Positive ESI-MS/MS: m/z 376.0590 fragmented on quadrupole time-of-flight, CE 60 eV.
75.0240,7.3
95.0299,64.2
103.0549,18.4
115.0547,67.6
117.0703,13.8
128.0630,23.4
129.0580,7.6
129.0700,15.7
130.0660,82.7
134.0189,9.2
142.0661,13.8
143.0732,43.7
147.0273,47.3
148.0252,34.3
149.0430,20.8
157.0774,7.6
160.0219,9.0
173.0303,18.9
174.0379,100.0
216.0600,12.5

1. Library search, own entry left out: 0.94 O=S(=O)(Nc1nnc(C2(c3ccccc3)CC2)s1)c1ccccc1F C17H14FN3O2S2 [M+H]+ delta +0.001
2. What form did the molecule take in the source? [M+H]+
3. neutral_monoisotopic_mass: 375.0511
4. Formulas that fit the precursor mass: C16H14Cl2F3N3 (+0.1 ppm), C19H18ClNOS2 (-0.3 ppm), C17H14FN3O2S2 (+1.5 ppm), C11H11ClFN7O5 (+6.1 ppm), C13H15F5NO2PS (+9.6 ppm); 161 CHNOPSFCl formulas within 10 ppm
5. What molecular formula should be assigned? C17H14FN3O2S2
6. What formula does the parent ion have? C17H15FN3O2S2+
7. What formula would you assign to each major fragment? 117.0703 C9H9+; 115.0547 C9H7+; 95.0299 C6H4F+
8. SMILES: c1(S(=O)(=O)Nc2nnc(C3(c4ccccc4)CC3)s2)ccc(F)cc1
